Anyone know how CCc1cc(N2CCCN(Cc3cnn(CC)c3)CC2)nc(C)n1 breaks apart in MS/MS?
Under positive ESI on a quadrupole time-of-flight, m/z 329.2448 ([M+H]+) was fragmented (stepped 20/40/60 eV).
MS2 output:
81.046   30
109.077   100
122.085   3
123.092   7
137.105   2
150.103   11
164.119   8
192.150   2
329.246   59
Collision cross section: 178.2
